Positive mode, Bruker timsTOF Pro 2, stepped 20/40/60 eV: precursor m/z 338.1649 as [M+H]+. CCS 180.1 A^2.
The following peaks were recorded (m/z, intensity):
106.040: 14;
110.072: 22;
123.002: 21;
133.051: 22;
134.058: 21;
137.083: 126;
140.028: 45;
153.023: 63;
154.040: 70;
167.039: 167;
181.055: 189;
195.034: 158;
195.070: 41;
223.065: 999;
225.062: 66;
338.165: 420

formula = C15H23N5O2S
smiles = CC1CN(CCCNc2ncnc3c2NC(=O)CS3)CCCO1
